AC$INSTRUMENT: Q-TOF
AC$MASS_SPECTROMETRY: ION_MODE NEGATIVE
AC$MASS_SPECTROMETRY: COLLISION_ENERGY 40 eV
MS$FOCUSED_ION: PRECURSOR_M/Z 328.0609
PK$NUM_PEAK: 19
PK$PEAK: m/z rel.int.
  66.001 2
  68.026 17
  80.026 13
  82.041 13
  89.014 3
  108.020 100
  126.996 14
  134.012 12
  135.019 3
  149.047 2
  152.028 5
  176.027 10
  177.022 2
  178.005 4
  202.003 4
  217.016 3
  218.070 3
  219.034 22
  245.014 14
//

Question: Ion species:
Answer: [M-H]-
Question: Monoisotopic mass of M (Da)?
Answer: 329.0680
Question: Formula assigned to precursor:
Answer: C15H11ClN5O2-
Question: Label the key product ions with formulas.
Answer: 245.014 C12H6ClN2O2-, 219.034 C11H8ClN2O-, 176.027 C10H7ClN-, 126.996 C6H4ClO-, 108.020 C4H2N3O-, 82.041 C3H4N3-, 80.026 C3H2N3-, 68.026 C2H2N3-
Question: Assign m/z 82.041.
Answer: C3H4N3-
Question: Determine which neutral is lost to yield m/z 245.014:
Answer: C3H5N3
Question: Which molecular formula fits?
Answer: C15H12ClN5O2
Question: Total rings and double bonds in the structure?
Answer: 12
Question: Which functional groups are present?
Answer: amide, benzene ring, pyridine, aryl chloride
Question: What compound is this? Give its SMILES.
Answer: O=C(Cn1cncn1)Nc1ccnc(Oc2ccccc2Cl)c1
Question: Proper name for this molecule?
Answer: N-[2-(2-chlorophenoxy)pyridin-4-yl]-2-(1H-1,2,4-triazol-1-yl)acetamide
